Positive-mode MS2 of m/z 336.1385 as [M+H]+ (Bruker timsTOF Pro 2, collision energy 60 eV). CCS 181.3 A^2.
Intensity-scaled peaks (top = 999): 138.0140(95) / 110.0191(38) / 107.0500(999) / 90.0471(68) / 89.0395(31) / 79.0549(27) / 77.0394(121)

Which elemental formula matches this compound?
C16H21N3O3S
Title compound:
[(4-methanesulfinylphenyl)methyl]({[(2R,5S)-5-(3-methyl-1,2,4-oxadiazol-5-yl)oxolan-2-yl]methyl})amine
Resolved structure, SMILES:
Cc1noc(C2CCC(CNCc3ccc(S(C)=O)cc3)O2)n1
